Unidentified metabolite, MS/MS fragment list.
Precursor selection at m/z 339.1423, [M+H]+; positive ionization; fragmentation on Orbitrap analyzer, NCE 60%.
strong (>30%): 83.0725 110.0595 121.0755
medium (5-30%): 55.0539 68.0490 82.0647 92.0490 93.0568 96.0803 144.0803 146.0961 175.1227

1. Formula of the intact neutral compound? C16H17F3N4O
2. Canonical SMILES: FC(F)(F)c1ccnc(OC2CCN(Cc3ccccn3)CC2)n1
